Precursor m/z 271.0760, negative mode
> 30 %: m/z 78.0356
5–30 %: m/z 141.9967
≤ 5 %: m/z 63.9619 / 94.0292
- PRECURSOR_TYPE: [M-H]-
- Elemental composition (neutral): C11H16N2O4S
- SMILES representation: CCC(C)N(CC(=O)O)S(=O)(=O)c1cccnc1
- Instrument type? Bruker timsTOF Pro 2
- Energy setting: 60 eV
- CCS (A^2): 224.3
